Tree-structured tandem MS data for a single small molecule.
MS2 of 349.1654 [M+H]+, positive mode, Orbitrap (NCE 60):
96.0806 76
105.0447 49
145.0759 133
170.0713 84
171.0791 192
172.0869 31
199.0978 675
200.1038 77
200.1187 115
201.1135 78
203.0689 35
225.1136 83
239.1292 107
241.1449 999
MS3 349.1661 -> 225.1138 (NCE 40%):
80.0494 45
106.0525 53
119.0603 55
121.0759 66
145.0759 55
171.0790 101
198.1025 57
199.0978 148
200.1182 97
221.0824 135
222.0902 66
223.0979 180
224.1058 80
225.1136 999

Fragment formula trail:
C20H21N4O2+ -(C7H8O2)-> C13H13N4+
What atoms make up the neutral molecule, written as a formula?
C20H20N4O2
What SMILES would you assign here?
c1(N(C)CC2COc3ccccc3O2)cc(C)nc(-c2cccnc2)n1
